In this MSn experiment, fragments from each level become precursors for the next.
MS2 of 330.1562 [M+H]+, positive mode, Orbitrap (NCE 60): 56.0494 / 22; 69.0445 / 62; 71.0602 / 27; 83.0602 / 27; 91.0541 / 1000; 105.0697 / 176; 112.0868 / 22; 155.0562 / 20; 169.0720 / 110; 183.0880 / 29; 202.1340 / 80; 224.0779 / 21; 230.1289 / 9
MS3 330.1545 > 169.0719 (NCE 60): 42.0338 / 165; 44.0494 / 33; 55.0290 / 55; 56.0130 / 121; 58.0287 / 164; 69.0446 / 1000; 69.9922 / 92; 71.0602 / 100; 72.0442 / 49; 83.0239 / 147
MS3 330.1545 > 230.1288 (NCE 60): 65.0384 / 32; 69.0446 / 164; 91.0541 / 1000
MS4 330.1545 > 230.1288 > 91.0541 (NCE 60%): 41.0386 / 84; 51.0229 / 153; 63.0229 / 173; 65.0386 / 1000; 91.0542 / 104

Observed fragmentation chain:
C16H20N5O3+ -(C10H11NO)-> C6H9N4O2+
1. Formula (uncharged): C16H19N5O3
2. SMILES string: n1c(OC)nc(N2CCN(Cc3ccccc3)C(=O)C2)nc1OC
